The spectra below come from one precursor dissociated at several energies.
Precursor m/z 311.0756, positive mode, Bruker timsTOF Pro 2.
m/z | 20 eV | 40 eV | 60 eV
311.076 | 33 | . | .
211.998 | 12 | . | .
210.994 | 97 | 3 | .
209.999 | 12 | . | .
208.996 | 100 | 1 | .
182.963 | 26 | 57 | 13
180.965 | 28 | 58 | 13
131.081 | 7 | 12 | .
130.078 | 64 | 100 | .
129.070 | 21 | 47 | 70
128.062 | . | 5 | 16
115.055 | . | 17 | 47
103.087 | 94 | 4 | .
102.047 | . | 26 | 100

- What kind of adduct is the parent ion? [M+H]+
- Which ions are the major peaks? 208.996 C10H10Br+, 180.965 C8H6Br+, 130.078 C10H10+, 129.070 C10H9+, 128.062 C10H8+, 115.055 C9H7+, 103.087 C4H11N2O+
- Which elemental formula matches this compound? C14H19BrN2O
- Write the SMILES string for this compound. CNC(=O)CN(C)CC1(c2ccc(Br)cc2)CC1
